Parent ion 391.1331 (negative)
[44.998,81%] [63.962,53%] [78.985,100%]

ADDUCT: [M+HCOO]-
CANDIDATE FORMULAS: C16H24F2N2S2 (0.0 ppm), C18H22N2O3S (-0.6 ppm), C12H25Cl2FN4O2 (+3.0 ppm), C13H25F3N2OS2 (-3.3 ppm), C18H25ClF2S (+4.5 ppm); 39 CHNOPSFCl formulas within 5 ppm
FORMULA: C18H22N2O3S
FRAGMENTS: 78.985 CH3O2S-; 63.962 O2S-
GROUPS: amide; sulfonamide; benzene ring
SMILES: Cc1ccc(CNC(=O)CN(Cc2ccccc2)S(C)(=O)=O)cc1
INSTRUMENT: Orbitrap ID-X
COLLISION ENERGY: NCE 60%
